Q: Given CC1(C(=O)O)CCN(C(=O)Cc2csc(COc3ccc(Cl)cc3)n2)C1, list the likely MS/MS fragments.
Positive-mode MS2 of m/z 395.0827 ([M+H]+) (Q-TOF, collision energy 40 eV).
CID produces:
S (30-100%): 130.087	268.088. M (5-30%): 82.065	84.081	111.014	112.076	128.071	222.083.
Ion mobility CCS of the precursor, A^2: 195.0
